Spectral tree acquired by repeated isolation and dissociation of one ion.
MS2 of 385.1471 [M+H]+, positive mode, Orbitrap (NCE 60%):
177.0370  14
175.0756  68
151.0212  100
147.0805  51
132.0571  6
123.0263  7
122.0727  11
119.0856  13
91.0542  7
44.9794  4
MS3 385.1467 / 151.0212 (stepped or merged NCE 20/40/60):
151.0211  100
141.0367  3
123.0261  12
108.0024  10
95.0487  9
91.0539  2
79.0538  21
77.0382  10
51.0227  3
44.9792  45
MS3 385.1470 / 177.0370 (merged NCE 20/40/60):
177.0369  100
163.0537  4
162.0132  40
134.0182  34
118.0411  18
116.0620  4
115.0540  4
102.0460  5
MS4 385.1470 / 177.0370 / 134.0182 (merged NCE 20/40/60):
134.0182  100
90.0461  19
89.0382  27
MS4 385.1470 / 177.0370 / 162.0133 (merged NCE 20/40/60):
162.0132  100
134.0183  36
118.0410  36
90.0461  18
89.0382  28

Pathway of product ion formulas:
C22H25O4S+, minus C14H18O3 gives C8H7OS+
C22H25O4S+, minus C12H16O3 gives C10H9OS+, minus C2H3O gives C8H6S+
C22H25O4S+, minus C12H16O3 gives C10H9OS+, minus CH3 gives C9H6OS+
FORMULA	C22H24O4S
SMILES	CSc1ccc(C(=O)C=Cc2cc(C)c(OC(C)(C)C(=O)O)c(C)c2)cc1
NAME	Elafibranor
